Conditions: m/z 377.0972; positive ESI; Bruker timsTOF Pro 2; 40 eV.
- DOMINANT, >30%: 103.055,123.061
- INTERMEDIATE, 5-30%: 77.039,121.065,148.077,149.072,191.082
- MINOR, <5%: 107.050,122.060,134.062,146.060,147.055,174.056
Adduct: [M+H]+
Candidate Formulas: C18H17FN2O4S (+1.6 ppm), C12H22ClFN2O6S (+7.5 ppm), C16H16F4N2O2S (+8.1 ppm); 162 CHNOPSFCl formulas within 10 ppm
Formula: C18H17FN2O4S
Smiles: COc1ccc(-c2noc(CS(=O)(=O)C(C)c3ccccc3F)n2)cc1
